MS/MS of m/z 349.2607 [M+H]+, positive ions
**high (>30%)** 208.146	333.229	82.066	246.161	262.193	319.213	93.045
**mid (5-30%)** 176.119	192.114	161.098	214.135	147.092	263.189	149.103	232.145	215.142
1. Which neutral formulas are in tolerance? C17H37N2O3P (-2.2 ppm), C19H32N4O2 (+2.6 ppm), C12H29FN10O (+7.0 ppm), C14H30F2N8 (-7.8 ppm); 13 CHNOPSFCl formulas within 10 ppm
2. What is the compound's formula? C19H32N4O2
3. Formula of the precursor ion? C19H33N4O2+
4. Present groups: amide, methoxy, piperidine, pyrimidine
5. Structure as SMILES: COCc1cc(N2CCC(NC(=O)C(C)C)CC2)nc(C(C)(C)C)n1
6. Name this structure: N-{1-[2-tert-butyl-6-(methoxymethyl)pyrimidin-4-yl]piperidin-4-yl}-2-methylpropanamide
7. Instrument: Bruker timsTOF Pro 2
8. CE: 60 eV
9. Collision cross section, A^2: 195.7
